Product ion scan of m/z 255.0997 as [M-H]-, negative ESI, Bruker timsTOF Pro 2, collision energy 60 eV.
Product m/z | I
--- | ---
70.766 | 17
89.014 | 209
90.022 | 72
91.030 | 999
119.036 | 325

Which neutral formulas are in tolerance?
C12H12N6O (-1.1 ppm), C17H14F2 (+2.4 ppm), C11H16N2O5 (+4.1 ppm), C9H18F2N2O2S (+5.0 ppm), C11H16F4O2 (-6.5 ppm); 21 CHNOPSFCl formulas within 10 ppm
Suggest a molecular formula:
C12H12N6O
Formula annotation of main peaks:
119.036 C5H3N4-, 91.030 C5H3N2-, 90.022 C5H2N2-, 89.014 C5HN2-
Canonical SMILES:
N#CC1CCC(NC(=O)c2ccc3[nH]nnc3n2)C1
